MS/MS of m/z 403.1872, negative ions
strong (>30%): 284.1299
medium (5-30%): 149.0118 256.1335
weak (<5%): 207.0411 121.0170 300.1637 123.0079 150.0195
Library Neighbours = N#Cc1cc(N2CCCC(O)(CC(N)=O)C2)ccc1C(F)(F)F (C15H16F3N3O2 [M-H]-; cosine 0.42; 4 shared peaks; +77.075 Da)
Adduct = [M+HCOO]-
Formula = C20H26N2O4
Smiles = COc1ccc(NC(=O)C23CC4CC(CC(C4)C2)C3)cc1OCC(N)=O
Instrument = Bruker timsTOF Pro 2
Collision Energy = 60 eV
Ccs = 198.6
